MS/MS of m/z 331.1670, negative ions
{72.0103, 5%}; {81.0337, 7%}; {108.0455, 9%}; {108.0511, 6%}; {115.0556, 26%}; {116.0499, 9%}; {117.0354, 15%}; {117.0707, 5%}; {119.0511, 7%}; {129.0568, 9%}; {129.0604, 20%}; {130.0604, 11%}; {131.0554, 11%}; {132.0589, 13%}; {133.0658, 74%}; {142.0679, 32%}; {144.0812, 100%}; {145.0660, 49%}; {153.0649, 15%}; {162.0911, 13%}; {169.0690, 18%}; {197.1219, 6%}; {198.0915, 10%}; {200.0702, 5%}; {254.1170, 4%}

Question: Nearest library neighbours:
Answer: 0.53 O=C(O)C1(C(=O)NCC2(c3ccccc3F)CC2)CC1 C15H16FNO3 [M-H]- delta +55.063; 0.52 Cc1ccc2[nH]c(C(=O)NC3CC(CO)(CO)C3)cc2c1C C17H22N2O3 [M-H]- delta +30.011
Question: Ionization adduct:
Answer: [M-H]-
Question: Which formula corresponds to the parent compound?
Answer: C18H24N2O4
Question: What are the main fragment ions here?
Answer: 145.0660 C10H9O-, 144.0812 C10H10N-, 133.0658 C9H9O-
Question: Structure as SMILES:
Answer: COc1ccccc1C1(CNC(=O)C2CCC(C(=O)O)NC2)CC1
Question: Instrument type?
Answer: Bruker timsTOF Pro 2
Question: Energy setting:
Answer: 60 eV
Question: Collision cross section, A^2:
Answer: 187.9
